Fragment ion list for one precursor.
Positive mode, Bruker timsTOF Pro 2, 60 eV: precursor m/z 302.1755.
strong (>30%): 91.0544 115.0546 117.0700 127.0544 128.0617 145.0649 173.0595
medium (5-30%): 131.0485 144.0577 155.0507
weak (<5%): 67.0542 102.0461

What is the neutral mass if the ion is [M+H]+? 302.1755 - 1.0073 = 301.1682 Da.
There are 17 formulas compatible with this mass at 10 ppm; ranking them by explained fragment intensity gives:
C18H23NO3 +1.4 ppm, 100%
C16H20FN5 -6.8 ppm, 88%
C9H25FN5O3P +1.1 ppm, 52%
C8H21F2N7O3 +2.8 ppm, 52%
C11H20FN7O2 +6.5 ppm, 48%
The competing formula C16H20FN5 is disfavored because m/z 173.0595, explained by C18H23NO3 as C11H9O2+, is not a subformula ion of it.
Final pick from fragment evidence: C18H23NO3, at +1.4 ppm, RDBE 8.
Interpretation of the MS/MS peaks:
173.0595 C11H9O2+, loss of C7H15NO
145.0649 C10H9O+, loss of C8H15NO2
128.0617 C10H8+, loss of C8H16NO3
127.0544 C10H7+, loss of C8H17NO3
117.0700 C9H9+, loss of C9H15NO3
115.0546 C9H7+, loss of C9H17NO3
91.0544 C7H7+, loss of C11H17NO3
Putative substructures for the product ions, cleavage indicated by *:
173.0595 *C(=O)c1oc2ccccc2c1CC
145.0649 *c1oc2ccccc2c1CC
Taken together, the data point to CCc1c(C(=O)NC2CCOC(C)(C)C2)oc2ccccc12 (C18H23NO3).
